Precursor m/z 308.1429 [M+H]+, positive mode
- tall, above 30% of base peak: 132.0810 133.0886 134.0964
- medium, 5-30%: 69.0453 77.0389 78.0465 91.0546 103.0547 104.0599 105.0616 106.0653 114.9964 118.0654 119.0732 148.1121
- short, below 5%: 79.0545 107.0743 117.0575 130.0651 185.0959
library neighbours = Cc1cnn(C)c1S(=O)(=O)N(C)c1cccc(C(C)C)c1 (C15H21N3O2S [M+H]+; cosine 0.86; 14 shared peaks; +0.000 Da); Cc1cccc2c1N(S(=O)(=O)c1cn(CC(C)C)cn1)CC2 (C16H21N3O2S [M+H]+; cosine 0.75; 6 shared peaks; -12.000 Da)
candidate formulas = C15H21N3O2S (+0.6 ppm), C13H23FNO4P (+2.4 ppm), C8H18FN9OS (+5.6 ppm), C7H20ClF2N7O2 (+6.9 ppm); 32 CHNOPSFCl formulas within 10 ppm
formula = C15H21N3O2S
fragments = 148.1121 C10H14N+, 134.0964 C9H12N+, 133.0886 C9H11N+, 132.0810 C9H10N+, 114.9964 C3H3N2OS+, 106.0653 C7H8N+, 103.0547 C8H7+, 91.0546 C7H7+
diagnostic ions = 91.0546 = benzyl/tropylium, 77.0389 = phenyl
smiles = CN(c1ccc(C(C)C)cc1)S(=O)(=O)c1ccnn1CC
name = 1-ethyl-N-methyl-N-[4-(propan-2-yl)phenyl]-1H-pyrazole-5-sulfonamide
instrument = Bruker timsTOF Pro 2
collision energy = 60 eV
ccs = 171.9
